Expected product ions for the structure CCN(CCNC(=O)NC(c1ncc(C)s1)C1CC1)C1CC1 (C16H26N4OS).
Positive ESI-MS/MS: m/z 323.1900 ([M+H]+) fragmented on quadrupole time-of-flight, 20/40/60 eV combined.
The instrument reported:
strong (>30%): 152.054 155.119
medium (5-30%): 112.022 112.113 113.072 129.139 137.030 150.038 169.080 323.190
weak (<5%): 84.081 86.097 115.088 154.050 195.059 238.101
